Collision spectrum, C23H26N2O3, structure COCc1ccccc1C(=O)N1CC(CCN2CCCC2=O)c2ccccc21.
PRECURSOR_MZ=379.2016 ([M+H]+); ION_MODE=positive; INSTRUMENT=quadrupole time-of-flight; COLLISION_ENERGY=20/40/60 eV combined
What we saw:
tall [>30%]: 149.061 [C9H9O2+] | medium [5-30%]: 91.055 [C7H7+] 119.050 [C8H7O+] 347.176 [C22H23N2O2+] | short [<5%]: 244.113 [C18H14N+] 262.123 [C18H16NO+] 379.202 [C23H27N2O3+]
Ion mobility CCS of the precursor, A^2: 182.8
